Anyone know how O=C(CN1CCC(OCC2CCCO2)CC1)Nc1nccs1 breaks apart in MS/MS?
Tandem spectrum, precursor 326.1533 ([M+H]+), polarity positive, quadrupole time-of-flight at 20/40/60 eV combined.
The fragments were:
67.054 5 C5H7+ | 85.065 15 C5H9O+ | 96.081 14 C6H10N+ | 98.097 10 C6H12N+ | 101.017 4 C3H5N2S+ | 113.017 5 C4H5N2S+ | 114.092 3 C6H12NO+ | 124.076 5 C7H10NO+
198.149 45 C11H20NO2+ | 224.086 16 C10H14N3OS+ | 226.144 7 C12H20NO3+ | 326.154 100 C15H24N3O3S+
CCS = 180.9
